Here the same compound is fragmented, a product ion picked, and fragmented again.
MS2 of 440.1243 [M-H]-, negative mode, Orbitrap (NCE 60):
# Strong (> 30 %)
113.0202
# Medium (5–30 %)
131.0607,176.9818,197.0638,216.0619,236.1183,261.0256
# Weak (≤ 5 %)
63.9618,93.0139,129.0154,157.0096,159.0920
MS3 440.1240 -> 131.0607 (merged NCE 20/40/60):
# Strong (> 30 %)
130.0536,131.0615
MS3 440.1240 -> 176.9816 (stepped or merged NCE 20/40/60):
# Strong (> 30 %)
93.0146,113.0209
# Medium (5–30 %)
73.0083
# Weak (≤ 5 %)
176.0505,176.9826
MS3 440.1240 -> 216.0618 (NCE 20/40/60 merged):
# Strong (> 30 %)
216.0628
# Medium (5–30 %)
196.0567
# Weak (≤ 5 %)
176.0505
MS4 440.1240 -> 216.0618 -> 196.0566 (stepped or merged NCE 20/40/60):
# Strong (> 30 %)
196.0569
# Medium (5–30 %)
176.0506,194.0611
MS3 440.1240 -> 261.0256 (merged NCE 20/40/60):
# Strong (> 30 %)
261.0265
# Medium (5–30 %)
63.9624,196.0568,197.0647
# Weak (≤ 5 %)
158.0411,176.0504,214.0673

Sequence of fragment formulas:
C23H20F2N3O2S- -(C15H13F2NO2S)-> C8H7N2-
FORMULA: C23H21F2N3O2S
NAME: N-{2-[2-(1-ETHYL-1H-1,3-BENZODIAZOL-2-YL)ETHYL]PHENYL}-2,5-DIFLUOROBENZENE-1-SULFONAMIDE
SMILES: CCn1c(CCc2ccccc2NS(=O)(=O)c2cc(F)ccc2F)nc2ccccc21
